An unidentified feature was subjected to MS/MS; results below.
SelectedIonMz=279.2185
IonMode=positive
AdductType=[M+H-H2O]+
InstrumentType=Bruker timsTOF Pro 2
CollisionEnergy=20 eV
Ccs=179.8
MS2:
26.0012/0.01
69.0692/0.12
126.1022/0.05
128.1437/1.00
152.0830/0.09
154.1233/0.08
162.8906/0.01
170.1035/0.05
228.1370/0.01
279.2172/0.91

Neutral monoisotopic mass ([M+H-H2O]+): 279.2185 + 17.0033 = 296.2218 Da
My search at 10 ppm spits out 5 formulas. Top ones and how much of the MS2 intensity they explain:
C15H28N4O2 +1.9 ppm, 95%
C12H29FN4O3 -2.0 ppm, 85%
C8H25FN10O +7.1 ppm, 89%
Discriminating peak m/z 152.0830: C15H28N4O2 explains as C7H10N3O+; C8H25FN10O has no candidate.
Preferred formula C15H28N4O2 -- +1.9 ppm, RDBE 4, strongest fragment support.
Interpreting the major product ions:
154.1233 C9H16NO+, loss of C6H11N3
152.0830 C7H10N3O+, loss of C8H17N
128.1437 C8H18N+, loss of C7H9N3O
126.1022 C6H12N3+, loss of C9H15NO
69.0692 C5H9+, loss of C10H18N4O
Fragment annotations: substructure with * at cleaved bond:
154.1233 *C(=O)NCC(*)(C)CCC(C)C
152.0830 *C(=O)Nc1cnn(CCC)c1
128.1437 *NCC(*)(C)CCC(C)C
126.1022 *Nc1cnn(CCC)c1
All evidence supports C15H28N4O2 with the connectivity CCCn1cc(NC(=O)NCC(C)(O)CCC(C)C)cn1.
